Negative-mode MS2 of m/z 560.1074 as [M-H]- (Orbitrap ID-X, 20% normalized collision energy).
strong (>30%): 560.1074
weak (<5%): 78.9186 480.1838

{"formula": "C23H28BrN7O3S", "smiles": "CNS(=O)(=O)c1ccccc1Nc1nc(Nc2ccc(N3CCN(C)CC3)cc2OC)ncc1Br", "name": "ALK inhibitor 1"}
